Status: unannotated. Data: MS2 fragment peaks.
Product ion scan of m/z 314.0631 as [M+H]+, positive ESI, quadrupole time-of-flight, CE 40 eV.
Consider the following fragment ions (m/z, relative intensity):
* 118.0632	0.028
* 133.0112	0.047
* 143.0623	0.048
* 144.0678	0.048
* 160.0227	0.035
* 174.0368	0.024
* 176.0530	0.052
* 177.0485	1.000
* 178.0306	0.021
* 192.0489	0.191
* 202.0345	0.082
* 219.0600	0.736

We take [M+H]+, so the intact neutral weighs 314.0631 - 1.0073 = 313.0558 Da.
We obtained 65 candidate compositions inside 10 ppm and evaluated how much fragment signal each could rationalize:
C12H7N7O4 -0.4 ppm, 100%
C12H15N3O3S2 +1.1 ppm, 100%
C7H7F4N7O3 +3.7 ppm, 100%
C9H8FN7O5 -4.1 ppm, 100%
C10H12N5O5P -5.7 ppm, 100%
No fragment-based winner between C12H15N3O3S2 and C12H7N7O4; C12H15N3O3S2 is assigned (+1.1 ppm, RDBE 7).
Main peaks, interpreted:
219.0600 C11H11N2OS+, loss of CH5NO2S
177.0485 C9H9N2S+, loss of C3H7NO3S
Fragment-to-structure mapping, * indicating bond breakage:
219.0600 *Cc1nc2sc3c(c2c(=O)[nH]1)CCCC3
The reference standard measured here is N-methyl-1-{3-oxo-8-thia-4,6-diazatricyclo[7.4.0.0,2,7]trideca-1(9),2(7),5-trien-5-yl}methanesulfonamide, C12H15N3O3S2, CNS(=O)(=O)Cc1nc2sc3c(c2c(=O)[nH]1)CCCC3.
